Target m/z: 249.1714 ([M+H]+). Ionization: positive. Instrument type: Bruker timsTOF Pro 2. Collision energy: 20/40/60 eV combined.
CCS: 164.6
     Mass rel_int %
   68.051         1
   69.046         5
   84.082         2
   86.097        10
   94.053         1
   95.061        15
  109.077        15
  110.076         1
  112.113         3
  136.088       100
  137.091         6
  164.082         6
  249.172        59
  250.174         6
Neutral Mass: 248.1637
Precursor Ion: C13H21N4O+
Fragments: 164.082 C8H10N3O+, 136.088 C7H10N3+, 109.077 C6H9N2+, 95.061 C5H7N2+, 86.097 C5H12N+
Neutral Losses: C5H11N (piperidine) to 164.082
Diagnostic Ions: 84.082 = tetrahydropyridinium (piperidine type)
Formula: C13H20N4O
Rdbe: 6
Groups: amide; aniline nitrogen; piperidine; pyrimidine
Smiles: Cc1nccc(NC(C)C(=O)N2CCCCC2)n1
